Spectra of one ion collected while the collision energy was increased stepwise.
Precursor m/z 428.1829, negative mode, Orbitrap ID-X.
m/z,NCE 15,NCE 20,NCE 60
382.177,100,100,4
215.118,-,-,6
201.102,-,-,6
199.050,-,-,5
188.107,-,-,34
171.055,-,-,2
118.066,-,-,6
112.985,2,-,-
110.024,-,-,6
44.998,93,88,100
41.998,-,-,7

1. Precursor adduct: [M+HCOO]-
2. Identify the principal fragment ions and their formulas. 382.177 C21H24N3O4-, 188.107 C12H14NO-
3. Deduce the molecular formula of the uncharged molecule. C21H25N3O4
4. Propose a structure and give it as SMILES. c12cc(NC(=O)CCC)ccc1CC(C(=O)N(C)C)N(C(=O)c1ccco1)C2
5. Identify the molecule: 7-BUTANAMIDO-2-(FURAN-2-CARBONYL)-N,N-DIMETHYL-1,2,3,4-TETRAHYDROISOQUINOLINE-3-CARBOXAMIDE
